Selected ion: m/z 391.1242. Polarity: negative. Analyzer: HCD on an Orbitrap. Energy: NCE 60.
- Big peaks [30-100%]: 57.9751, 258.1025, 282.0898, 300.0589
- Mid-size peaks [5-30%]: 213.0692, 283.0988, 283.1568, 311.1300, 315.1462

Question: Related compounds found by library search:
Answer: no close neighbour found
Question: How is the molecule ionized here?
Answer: [M+HCOO]-
Question: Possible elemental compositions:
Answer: C17H19FN4OS (-1.0 ppm), C11H18F4N4O4 (-1.2 ppm), C20H18N4S (+2.3 ppm), C12H22F3N2O4P (-2.7 ppm), C14H25F3O2S2 (+3.4 ppm); 38 CHNOPSFCl formulas within 5 ppm
Question: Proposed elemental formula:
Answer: C20H18N4S
Question: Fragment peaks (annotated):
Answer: 300.0589 C18H10N3S-, 258.1025 C17H12N3-, 57.9751 CNS-
Question: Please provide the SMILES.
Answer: CCNC(=S)Nc1ccc(-c2nccc3c2[nH]c2ccccc23)cc1
Question: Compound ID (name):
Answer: N-[4-(9H-beta-carbolin-1-yl)phenyl]-N'-ethylthiourea
